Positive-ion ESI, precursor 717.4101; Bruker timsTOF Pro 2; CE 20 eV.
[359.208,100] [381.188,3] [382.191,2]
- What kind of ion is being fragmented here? [2M+H]+
- What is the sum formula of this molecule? C19H26N4O3
- Main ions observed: 359.208 C19H27N4O3+
